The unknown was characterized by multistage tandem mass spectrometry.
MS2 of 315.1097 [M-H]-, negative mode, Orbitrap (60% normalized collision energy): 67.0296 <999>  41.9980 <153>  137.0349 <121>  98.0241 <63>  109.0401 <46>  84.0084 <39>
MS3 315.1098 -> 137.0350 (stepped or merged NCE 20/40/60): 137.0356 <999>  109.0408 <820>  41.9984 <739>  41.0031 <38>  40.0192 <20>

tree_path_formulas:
C15H15N4O4- -(C9H10N2O2)-> C6H5N2O2-
Q: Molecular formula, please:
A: C15H16N4O4
Q: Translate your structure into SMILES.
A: O=C(CN1C(=O)CCC1=O)NCC(c1ccco1)n1cccn1
